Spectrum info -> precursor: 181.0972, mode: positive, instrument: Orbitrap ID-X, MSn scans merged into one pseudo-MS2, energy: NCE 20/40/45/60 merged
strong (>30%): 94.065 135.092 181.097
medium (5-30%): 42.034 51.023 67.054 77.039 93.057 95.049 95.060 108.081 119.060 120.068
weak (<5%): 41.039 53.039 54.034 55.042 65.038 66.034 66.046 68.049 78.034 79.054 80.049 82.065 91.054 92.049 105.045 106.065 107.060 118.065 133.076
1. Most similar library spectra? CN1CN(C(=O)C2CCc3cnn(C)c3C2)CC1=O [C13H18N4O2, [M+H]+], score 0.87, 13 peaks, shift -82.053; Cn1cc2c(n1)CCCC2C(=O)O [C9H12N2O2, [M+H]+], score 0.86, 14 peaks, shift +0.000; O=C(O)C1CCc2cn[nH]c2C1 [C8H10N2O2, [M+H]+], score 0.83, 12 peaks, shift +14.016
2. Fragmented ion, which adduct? [M+H]+
3. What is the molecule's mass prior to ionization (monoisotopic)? 180.0899
4. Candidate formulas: C9H12N2O2 (+0.3 ppm)
5. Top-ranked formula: C9H12N2O2
6. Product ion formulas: 135.092 C8H11N2+, 108.081 C7H10N+, 94.065 C6H8N+
7. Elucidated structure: Cn1ncc2c1CC(C(=O)O)CC2
